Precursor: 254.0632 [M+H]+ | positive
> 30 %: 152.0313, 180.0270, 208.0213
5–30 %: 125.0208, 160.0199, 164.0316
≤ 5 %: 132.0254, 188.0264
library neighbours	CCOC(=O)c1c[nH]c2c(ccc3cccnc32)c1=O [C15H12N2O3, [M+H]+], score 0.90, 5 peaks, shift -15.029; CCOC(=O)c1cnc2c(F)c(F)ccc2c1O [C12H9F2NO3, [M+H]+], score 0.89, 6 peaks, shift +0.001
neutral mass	253.0550
candidate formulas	C7H15N3O3S2 (+1.7 ppm), C12H9F2NO3 (+3.5 ppm), C10H11F4NS (+4.3 ppm), C8H8FN7S (+5.3 ppm), C6H10F2N5O2P (+7.5 ppm); 19 CHNOPSFCl formulas within 10 ppm
formula	C12H9F2NO3
fragments	208.0213 C10H4F2NO2+; 180.0270 C9H4F2NO+; 152.0313 C8H4F2N+
smiles	Oc1c(C(=O)OCC)cnc2c(F)cc(F)cc12
name	ethyl 6,8-difluoro-4-hydroxyquinoline-3-carboxylate
instrument	Bruker timsTOF Pro 2
collision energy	40 eV
